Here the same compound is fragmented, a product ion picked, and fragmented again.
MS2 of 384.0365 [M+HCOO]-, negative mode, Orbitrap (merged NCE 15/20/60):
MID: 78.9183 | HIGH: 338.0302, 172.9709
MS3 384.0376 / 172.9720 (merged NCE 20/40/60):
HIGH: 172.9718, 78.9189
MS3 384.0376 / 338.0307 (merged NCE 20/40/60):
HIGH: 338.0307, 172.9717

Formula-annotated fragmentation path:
C15H16BrFN3O3-, minus C10H10FNO3 gives C5H6BrN2-
C15H16BrFN3O3-, minus CH2O2 gives C14H14BrFN3O-
What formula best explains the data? C14H15BrFN3O. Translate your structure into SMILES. Cc1nn(CCC(=O)Nc2ccc(F)cc2)c(C)c1Br. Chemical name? 3-(4-bromo-3,5-dimethyl-1H-pyrazol-1-yl)-N-(4-fluorophenyl)propanamide.
